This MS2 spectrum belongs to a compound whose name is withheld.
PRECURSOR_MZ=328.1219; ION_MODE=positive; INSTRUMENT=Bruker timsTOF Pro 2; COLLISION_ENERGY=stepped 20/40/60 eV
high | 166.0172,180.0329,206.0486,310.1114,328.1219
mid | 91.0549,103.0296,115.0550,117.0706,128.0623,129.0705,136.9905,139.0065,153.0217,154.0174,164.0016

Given [M+H]+, one obtains M = 328.1219 - 1.0073 = 327.1146 Da.
formula_candidates=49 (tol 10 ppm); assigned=C18H18ClN3O; error=+2.4 ppm; rdbe=11
So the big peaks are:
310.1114 C18H17ClN3+, loss of water (H2O)
206.0486 C10H9ClN3+, loss of C8H10O
180.0329 C8H7ClN3+, loss of C10H12O
166.0172 C7H5ClN3+, loss of C11H14O
139.0065 C6H4ClN2+, loss of C12H15NO
136.9905 C6H2ClN2+, loss of C12H17NO
129.0705 C10H9+, loss of C8H10ClN3O
115.0550 C9H7+, loss of C9H12ClN3O
91.0549 C7H7+, loss of C11H12ClN3O; benzyl/tropylium
Substructures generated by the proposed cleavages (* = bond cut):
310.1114 *CC1CN(c2ncc(C#N)cc2Cl)CCC1c1ccccc1
139.0065 *c1ncc(C#N)cc1Cl
136.9905 *c1ncc(C#N)cc1Cl
115.0550 *CCC(*)c1ccccc1
This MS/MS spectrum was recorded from N#Cc1cnc(N2CCC(c3ccccc3)C(CO)C2)c(Cl)c1, which has the formula C18H18ClN3O.
